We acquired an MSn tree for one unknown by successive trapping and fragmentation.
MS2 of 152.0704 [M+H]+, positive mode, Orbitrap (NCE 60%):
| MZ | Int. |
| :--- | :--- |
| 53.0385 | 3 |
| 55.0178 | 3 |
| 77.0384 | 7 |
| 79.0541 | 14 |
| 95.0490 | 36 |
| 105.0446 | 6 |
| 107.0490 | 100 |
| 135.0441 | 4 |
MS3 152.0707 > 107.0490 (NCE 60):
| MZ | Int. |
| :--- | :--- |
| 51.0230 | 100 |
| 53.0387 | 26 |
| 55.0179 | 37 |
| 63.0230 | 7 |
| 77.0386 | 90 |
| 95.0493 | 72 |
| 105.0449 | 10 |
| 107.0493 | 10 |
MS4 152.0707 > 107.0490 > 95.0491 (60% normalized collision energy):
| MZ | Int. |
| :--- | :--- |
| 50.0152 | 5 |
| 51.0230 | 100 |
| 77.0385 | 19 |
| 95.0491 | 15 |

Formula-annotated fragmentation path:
C8H10NO2+ -(CH3NO)-> C7H7O+ -(C)-> C6H7O+
Question: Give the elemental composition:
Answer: C8H9NO2
Question: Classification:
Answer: Benzenoids > Benzene and substituted derivatives > Benzoic acids and derivatives
Question: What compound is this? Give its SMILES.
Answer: NCc1ccc(C(=O)O)cc1
Question: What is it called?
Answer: 4-(Aminomethyl)benzoic acid
